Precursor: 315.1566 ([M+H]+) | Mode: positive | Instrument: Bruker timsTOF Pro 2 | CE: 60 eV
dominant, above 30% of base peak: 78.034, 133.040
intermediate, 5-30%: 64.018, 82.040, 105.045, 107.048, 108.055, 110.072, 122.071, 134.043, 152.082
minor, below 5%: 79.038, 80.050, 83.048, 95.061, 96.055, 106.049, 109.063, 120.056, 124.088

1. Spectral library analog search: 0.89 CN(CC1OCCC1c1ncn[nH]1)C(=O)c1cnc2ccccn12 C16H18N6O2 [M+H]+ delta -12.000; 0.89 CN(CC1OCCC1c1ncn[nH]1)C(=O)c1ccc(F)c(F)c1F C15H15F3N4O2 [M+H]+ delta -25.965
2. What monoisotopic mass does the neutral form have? 314.1491
3. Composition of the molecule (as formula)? C15H18N6O2
4. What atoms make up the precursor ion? C15H19N6O2+
5. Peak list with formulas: 133.040 C7H5N2O+, 122.071 C6H8N3+, 105.045 C6H5N2+, 78.034 C5H4N+, 64.018 C4H2N+
6. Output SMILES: CN(CC1OCCC1c1ncn[nH]1)C(=O)c1ccc(C#N)n1C
